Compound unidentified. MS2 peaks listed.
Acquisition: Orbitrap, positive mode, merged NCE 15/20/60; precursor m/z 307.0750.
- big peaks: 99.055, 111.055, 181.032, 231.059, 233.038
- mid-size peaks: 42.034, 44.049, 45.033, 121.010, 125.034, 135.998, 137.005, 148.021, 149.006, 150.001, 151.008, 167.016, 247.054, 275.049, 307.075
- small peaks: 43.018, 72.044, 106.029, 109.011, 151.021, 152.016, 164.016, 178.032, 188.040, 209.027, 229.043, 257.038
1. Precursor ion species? [M+H]+
2. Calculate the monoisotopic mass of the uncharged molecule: 306.0674
3. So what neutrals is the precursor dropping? CH4O (methanol) to 275.049, C3H6O2 (C3H6O2 (methyl acetate or propionic acid)) to 233.038
4. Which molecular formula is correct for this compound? C14H14N2O4S
5. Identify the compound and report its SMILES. COC(=O)c1ccccc1SCC(=O)Nc1cc(C)on1
